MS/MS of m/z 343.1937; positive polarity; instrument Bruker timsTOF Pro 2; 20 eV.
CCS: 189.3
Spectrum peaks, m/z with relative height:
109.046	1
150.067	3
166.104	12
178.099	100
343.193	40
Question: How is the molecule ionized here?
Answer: [M+H]+
Question: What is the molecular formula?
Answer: C19H23FN4O
Question: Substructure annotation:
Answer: urea, benzene ring, pyrazole, aryl fluoride
Question: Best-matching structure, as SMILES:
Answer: C1CCC1c1cc(NC(=O)N(Cc2cccc(F)c2)C2CC2)n(C)n1
